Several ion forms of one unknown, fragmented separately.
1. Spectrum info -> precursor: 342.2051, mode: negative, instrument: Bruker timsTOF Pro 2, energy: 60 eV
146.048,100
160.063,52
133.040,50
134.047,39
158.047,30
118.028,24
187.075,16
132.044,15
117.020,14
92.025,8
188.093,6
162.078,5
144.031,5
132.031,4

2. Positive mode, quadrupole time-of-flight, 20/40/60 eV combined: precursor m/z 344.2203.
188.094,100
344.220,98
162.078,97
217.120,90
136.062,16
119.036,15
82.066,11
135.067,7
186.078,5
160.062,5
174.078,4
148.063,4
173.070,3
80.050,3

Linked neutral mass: 343.2124 from 342.2051 as [M-H]-, 343.2130 from 344.2203 as [M+H]+
1. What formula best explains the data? C17H25N7O
2. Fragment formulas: from the [M-H]- precursor, 187.075 C8H7N6-, 160.063 C7H6N5-, 158.047 C7H4N5-, 146.048 C6H4N5-, 134.047 C5H4N5-
3. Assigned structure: CC1CCCCN1C(=O)CN1CCN(c2ncnc3nc[nH]c23)CC1
